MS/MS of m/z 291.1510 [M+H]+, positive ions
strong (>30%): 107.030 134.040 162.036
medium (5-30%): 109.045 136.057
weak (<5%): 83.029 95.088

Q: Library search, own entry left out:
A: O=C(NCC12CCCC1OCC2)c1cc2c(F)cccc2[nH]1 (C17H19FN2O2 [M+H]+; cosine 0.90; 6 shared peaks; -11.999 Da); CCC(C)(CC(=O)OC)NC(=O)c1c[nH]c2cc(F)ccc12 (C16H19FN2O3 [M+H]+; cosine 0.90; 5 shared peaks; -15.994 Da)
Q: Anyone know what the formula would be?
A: C16H19FN2O2
Q: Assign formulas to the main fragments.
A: 162.036 C9H5FNO+, 136.057 C8H7FN+, 134.040 C8H5FN+, 109.045 C7H6F+
Q: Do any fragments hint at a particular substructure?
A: 109.045 = fluorobenzyl
Q: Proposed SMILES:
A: CC1(C)CC(NC(=O)c2c[nH]c3cc(F)ccc23)CCO1
Q: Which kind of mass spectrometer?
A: Bruker timsTOF Pro 2
Q: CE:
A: 60 eV
Q: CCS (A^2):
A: 166.7
